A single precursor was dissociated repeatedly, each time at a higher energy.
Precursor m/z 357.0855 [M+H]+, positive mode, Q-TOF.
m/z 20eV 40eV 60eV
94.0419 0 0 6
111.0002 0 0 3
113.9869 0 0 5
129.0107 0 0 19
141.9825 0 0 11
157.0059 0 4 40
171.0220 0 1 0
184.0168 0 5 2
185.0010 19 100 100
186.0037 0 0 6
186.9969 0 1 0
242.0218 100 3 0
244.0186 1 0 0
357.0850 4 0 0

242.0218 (C10H9ClNO4+) rules the low-energy spectrum, and 185.0010 (C8H6ClO3+) rules the high-energy one.
Assigned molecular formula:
C15H17ClN2O6
SMILES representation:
c1(OCC(N)=O)c(Cl)cc(C(=O)N2CCCC2C(=O)O)cc1OC
Any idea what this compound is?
(2R)-1-[4-(carbamoylmethoxy)-3-chloro-5-methoxybenzoyl]pyrrolidine-2-carboxylic acid
